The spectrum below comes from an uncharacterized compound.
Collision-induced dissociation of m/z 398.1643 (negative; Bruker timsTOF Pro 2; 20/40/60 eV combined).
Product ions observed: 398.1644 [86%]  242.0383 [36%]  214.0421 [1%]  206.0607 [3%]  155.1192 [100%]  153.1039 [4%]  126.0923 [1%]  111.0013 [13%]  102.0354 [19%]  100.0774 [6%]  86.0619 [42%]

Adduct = [M-H]-
Precursor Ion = C22H25ClN3O2-
Fragments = 242.0383 C14H9ClNO-; 206.0607 C14H8NO-; 155.1192 C8H15N2O-; 153.1039 C8H13N2O-; 111.0013 C6H4Cl-; 102.0354 C7H4N-; 100.0774 C5H10NO-; 86.0619 C4H8NO-
Formula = C22H26ClN3O2
Groups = amide; urea; benzene ring; piperazine; aryl chloride
Name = N-[(4-chlorophenyl)(phenyl)methyl]-4-(2-methylpropanoyl)piperazine-1-carboxamide
Smiles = CC(C)C(=O)N1CCN(C(=O)NC(c2ccccc2)c2ccc(Cl)cc2)CC1
